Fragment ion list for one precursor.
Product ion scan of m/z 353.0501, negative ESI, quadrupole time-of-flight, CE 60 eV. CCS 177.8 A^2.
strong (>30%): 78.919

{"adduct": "[M-H]-", "formula": "C15H19BrN2O3", "smiles": "N1(CC(=O)NC(C)c2ccc(Br)cc2)CCCC1C(=O)O"}
